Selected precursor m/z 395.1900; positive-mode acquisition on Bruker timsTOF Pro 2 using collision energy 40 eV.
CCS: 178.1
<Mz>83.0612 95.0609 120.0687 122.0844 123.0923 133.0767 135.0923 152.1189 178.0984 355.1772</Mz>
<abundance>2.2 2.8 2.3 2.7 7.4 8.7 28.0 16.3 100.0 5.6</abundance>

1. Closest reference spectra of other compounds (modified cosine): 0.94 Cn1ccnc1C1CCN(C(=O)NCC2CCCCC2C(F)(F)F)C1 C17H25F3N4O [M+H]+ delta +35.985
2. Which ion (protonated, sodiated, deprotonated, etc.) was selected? [M+H]+
3. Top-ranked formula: C19H24F2N4O3
4. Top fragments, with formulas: 355.1772 C19H23N4O3+
5. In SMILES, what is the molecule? COc1ccc(CCNC(=O)N2CCC(c3nccn3C)C2)cc1OC(F)F
6. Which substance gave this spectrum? N-{2-[3-(difluoromethoxy)-4-methoxyphenyl]ethyl}-3-(1-methyl-1H-imidazol-2-yl)pyrrolidine-1-carboxamide
